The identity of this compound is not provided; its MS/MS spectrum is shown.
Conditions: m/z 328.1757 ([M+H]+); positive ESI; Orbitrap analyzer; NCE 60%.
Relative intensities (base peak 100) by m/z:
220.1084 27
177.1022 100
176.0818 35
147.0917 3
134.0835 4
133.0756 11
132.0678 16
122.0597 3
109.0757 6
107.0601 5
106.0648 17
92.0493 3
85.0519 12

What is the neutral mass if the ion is [M+H]+? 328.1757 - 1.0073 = 327.1684 Da.
Q: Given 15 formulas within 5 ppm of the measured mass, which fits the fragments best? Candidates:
C12H22ClN9 -0.8 ppm, 82%
C11H26ClN5O4 +3.3 ppm, 73%
C17H21N5O2 -3.4 ppm, 87%
C10H26N5O5P +3.9 ppm, 63%
C9H23ClFN9O -4.2 ppm, 81%
Scoring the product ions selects C17H21N5O2 (mass error -3.4 ppm, RDBE 10).
Peak-by-peak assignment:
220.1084 C11H14N3O2+, loss of C6H8N2
177.1022 C10H13N2O+, loss of C7H9N3O
176.0818 C9H10N3O+, loss of C8H12N2O
147.0917 C9H11N2+, loss of C8H11N3O2
134.0835 C8H10N2+, loss of C9H12N3O2
133.0756 C8H9N2+, loss of C9H13N3O2
132.0678 C8H8N2+, loss of C9H14N3O2
109.0757 C6H9N2+, loss of C11H13N3O2
107.0601 C6H7N2+, loss of C11H15N3O2
Bond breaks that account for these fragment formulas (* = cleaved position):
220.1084 *C(=O)NCc1ccc(N2CCOCC2)nc1
177.1022 *Cc1ccc(N2CCOCC2)nc1
109.0757 *c1ncnc(C)c1C
107.0601 *c1ncnc(C)c1C
It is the C17H21N5O2 compound drawn as Cc1ncnc(C(=O)NCc2ccc(N3CCOCC3)nc2)c1C.
